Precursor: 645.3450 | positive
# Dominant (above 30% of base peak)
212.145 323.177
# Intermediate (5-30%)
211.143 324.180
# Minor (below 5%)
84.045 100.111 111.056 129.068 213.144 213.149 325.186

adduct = [2M+H]+
neutral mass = 322.1693
formula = C17H23FN2O3
rdbe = 7
smiles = CC(C)(C)C(COc1ccccc1F)NC(=O)C1CCC(=O)N1
instrument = Bruker timsTOF Pro 2
collision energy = 40 eV
ccs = 238.6
